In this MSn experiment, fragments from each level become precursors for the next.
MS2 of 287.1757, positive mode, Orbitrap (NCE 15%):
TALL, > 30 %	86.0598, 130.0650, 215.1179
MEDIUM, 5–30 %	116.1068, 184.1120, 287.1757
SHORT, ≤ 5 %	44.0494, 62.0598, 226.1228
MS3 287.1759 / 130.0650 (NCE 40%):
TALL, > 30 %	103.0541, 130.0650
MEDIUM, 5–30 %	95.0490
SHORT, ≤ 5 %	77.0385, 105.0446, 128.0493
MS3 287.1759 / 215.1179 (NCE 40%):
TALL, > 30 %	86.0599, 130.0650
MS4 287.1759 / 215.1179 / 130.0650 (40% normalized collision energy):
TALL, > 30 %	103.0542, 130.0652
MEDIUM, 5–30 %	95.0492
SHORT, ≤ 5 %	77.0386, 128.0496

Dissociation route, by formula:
C17H23N2O2+, minus C8H15NO2 gives C9H8N+
C17H23N2O2+, minus C4H8O gives C13H15N2O+, minus C4H7NO gives C9H8N+
1. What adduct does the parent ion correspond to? [M+H]+
2. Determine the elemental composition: C17H22N2O2
3. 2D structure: C=C(C)COCCNC(=O)CCc1c[nH]c2ccccc12
